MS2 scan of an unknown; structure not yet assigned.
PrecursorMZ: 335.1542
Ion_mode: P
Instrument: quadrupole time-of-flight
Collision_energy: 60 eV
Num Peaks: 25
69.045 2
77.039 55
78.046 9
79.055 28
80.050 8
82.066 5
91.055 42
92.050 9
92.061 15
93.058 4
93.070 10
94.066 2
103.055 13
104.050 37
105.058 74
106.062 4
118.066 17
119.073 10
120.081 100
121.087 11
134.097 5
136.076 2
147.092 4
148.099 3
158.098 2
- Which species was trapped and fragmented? [M+H]+
- Molecule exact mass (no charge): 334.1463
- Assignment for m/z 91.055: C7H7+
- what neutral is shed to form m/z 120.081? C8H13N3O2S
- Top-ranked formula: C16H22N4O2S
- Unsaturation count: 8
- functional_groups: aniline nitrogen; sulfonamide; benzene ring; piperidine; imidazole
- Which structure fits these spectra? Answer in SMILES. CN(C)c1cccc(S(=O)(=O)N2CCC(n3ccnc3)CC2)c1
